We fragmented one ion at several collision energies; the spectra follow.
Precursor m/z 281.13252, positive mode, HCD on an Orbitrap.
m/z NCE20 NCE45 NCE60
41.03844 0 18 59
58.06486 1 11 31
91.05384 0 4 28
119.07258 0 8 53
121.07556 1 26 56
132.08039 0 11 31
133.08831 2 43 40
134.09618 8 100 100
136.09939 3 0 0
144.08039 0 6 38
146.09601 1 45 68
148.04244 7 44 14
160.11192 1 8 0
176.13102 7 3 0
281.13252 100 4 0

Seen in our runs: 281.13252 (C14H21N2O2S+) tops the low-energy scan, 134.09618 (C9H12N+) tops the high-energy scan.
Adduct	[M+H]+
Fragments	148.04244 C5H10NO2S+; 146.09601 C10H12N+; 144.08039 C10H10N+; 134.09618 C9H12N+; 133.08831 C9H11N+; 132.08039 C9H10N+; 119.07258 C8H9N+; 91.05384 C7H7+
Formula	C14H20N2O2S
Smiles	CN1CCN(S(=O)(=O)C2CC2)C(c2ccccc2)C1
